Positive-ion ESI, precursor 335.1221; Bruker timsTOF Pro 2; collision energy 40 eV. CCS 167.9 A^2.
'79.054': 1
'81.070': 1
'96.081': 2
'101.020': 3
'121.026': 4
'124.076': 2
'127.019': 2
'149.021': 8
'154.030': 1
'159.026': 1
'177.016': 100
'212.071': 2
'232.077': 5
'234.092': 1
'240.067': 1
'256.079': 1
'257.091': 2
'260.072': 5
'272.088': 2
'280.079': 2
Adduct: [M+H]+
Candidate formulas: C16H21ClF2O3 (+0.3 ppm), C10H19N6O5P (-1.9 ppm), C14H17F3N2O4 (+2.3 ppm), C11H21F3N2O4S (-7.7 ppm); 76 CHNOPSFCl formulas within 10 ppm
Molecular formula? C14H17F3N2O4
Which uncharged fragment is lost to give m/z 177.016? C7H14N2O2
Which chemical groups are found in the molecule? amide; alcohol; piperidine; furan; trifluoromethyl
SMILES: Cc1cc(C(=O)N2CCCC(O)(CC(N)=O)C2)c(C(F)(F)F)o1
Proper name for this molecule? 2-{3-hydroxy-1-[5-methyl-2-(trifluoromethyl)furan-3-carbonyl]piperidin-3-yl}acetamide
